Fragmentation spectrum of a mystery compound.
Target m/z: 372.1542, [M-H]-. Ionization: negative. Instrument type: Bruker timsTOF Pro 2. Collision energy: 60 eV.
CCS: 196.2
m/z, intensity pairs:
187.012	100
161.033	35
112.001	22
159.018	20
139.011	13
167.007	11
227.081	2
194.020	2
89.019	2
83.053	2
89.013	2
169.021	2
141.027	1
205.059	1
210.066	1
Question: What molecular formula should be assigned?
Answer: C17H22F3N3O3
Question: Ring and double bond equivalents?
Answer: 7
Question: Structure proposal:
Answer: C1COC(COC2CCN(C(=O)Nc3cc(C(F)(F)F)ccn3)CC2)C1
Question: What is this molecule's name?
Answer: 4-[(oxolan-2-yl)methoxy]-N-[4-(trifluoromethyl)pyridin-2-yl]piperidine-1-carboxamide
